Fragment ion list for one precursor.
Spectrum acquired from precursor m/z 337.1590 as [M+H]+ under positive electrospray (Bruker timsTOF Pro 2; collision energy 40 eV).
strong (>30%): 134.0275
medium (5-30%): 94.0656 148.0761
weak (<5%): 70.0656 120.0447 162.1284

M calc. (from [M+H]+): 337.1590 - 1.0073 = 336.1517 Da
Formula: C17H24N2O3S, +2.9 ppm, RDBE 7 (one of 50 candidates at 10 ppm).
With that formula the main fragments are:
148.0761 C9H10NO+, loss of C8H15NO2S
134.0275 C4H8NO2S+, loss of C13H17NO
120.0447 C7H6NO+, loss of C10H19NO2S
94.0656 C6H8N+, loss of C11H17NO3S
Matched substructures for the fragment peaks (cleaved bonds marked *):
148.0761 *CCC(=O)N(*)c1ccccc1
134.0275 *CN1CCCS1(=O)=O
120.0447 *C(=O)N(*)c1ccccc1
94.0656 *N(*)c1ccccc1
The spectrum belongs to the C17H24N2O3S compound O=C(CCN1CCCS1(=O)=O)N(c1ccccc1)C1CCCC1.
